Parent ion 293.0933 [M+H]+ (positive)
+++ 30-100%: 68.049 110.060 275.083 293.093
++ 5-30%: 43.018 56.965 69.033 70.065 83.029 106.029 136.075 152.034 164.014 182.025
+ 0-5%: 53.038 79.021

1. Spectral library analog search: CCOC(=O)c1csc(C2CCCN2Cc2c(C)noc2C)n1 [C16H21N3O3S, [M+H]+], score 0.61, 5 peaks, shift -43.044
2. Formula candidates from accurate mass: C14H13FN2O4 (+0.3 ppm), C12H15F3N2OS (+1.0 ppm), C15H17O4P (-1.4 ppm), C11H17ClF4O2 (+2.4 ppm); 24 CHNOPSFCl formulas within 5 ppm
3. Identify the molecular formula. C14H13FN2O4
4. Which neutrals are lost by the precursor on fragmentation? H2O (water) to 275.083
5. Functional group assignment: carboxylic acid; amide; benzene ring; aryl fluoride
6. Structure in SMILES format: Cc1noc(C)c1CC(=O)Nc1ccc(F)c(C(=O)O)c1
7. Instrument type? Orbitrap ID-X
8. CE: merged NCE 20/30/60
